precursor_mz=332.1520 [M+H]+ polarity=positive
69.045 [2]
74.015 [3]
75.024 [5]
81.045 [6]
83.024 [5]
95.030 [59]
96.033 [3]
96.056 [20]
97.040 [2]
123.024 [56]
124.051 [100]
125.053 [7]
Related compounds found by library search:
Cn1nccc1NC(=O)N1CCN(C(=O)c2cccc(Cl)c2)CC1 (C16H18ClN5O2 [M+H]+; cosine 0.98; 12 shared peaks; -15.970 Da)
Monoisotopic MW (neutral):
331.1445
Formulas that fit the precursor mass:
C10H26ClN5O3S (+0.7 ppm), C16H18FN5O2 (+0.8 ppm), C12H24ClF2N3O3 (-8.2 ppm); 42 CHNOPSFCl formulas within 10 ppm
Which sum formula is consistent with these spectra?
C16H18FN5O2
MS2 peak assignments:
124.051 C5H6N3O+, 123.024 C7H4FO+, 95.030 C6H4F+
double_bond_equivalents:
10
Which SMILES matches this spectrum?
c1cc(C(=O)N2CCN(C(=O)Nc3ccnn3C)CC2)ccc1F
Which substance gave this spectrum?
4-(4-fluorobenzoyl)-N-(1-methyl-1H-pyrazol-5-yl)piperazine-1-carboxamide
Instrument:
Bruker timsTOF Pro 2
Collision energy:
60 eV
Collision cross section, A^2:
175.2
